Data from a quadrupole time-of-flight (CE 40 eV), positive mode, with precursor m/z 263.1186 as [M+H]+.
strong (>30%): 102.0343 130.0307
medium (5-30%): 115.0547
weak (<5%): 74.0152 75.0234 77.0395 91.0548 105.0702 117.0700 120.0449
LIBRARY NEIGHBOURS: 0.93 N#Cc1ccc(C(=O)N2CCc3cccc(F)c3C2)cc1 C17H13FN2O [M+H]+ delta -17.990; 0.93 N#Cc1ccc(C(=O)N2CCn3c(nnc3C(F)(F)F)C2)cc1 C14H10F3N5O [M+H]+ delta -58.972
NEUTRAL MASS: 262.1106
FORMULA: C17H14N2O
RDBE: 12
SMILES: N#Cc1ccc(C(=O)N2CCc3ccccc3C2)cc1
